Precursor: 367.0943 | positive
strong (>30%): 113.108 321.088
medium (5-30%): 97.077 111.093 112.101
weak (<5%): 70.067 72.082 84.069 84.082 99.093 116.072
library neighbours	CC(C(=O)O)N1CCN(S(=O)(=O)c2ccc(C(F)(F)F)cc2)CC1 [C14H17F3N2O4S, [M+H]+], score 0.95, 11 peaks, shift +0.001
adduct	[M+H]+
candidate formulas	C12H20ClFN6S2 (+1.9 ppm), C14H17F3N2O4S (+2.5 ppm), C17H14ClF3N4 (+3.0 ppm), C9H15F5N6O2S (-7.4 ppm); 151 CHNOPSFCl formulas within 10 ppm
formula	C14H17F3N2O4S
groups	carboxylic acid, tertiary amine, sulfonamide, benzene ring, piperazine, trifluoromethyl
smiles	CC(C(=O)O)N1CCN(S(=O)(=O)c2cccc(C(F)(F)F)c2)CC1
instrument	Bruker timsTOF Pro 2
collision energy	40 eV
ccs	182.0
